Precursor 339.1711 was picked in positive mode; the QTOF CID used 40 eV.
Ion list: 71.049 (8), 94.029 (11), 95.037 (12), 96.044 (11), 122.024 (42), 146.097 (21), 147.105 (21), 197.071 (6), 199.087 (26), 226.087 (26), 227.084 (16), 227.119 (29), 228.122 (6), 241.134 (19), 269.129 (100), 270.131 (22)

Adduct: [M+H]+
Neutral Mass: 338.1630
Precursor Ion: C20H23N2O3+
Formula: C20H22N2O3
Rdbe: 11
Groups: amide; benzene ring; pyridine
Smiles: CC1Cc2ccccc2N(C(=O)c2ccnc(OC3CCOC3)c2)C1
